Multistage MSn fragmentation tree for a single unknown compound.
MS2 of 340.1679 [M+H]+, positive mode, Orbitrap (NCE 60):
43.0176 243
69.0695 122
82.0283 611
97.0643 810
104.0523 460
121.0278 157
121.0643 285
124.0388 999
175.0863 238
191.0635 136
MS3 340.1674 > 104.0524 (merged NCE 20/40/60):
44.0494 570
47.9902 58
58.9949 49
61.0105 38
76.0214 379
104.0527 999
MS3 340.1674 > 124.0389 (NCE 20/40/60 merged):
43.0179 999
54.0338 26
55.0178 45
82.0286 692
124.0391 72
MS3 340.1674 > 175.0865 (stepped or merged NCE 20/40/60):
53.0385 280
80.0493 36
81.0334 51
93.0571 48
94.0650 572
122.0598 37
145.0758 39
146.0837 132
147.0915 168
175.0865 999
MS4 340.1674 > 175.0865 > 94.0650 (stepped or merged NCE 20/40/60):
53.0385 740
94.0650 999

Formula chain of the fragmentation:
C16H26N3O3S+ -(C12H16N2O3)-> C4H10NS+
C16H26N3O3S+ -(C10H20N2OS)-> C6H6NO2+
C16H26N3O3S+ -(C6H15NO2S)-> C10H11N2O+ -(C4H3NO)-> C6H8N+
1. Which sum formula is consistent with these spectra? C16H25N3O3S
2. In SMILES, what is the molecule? C(NC(=O)c1c(C)noc1C)C1(N2CCSCC2)CCOCC1
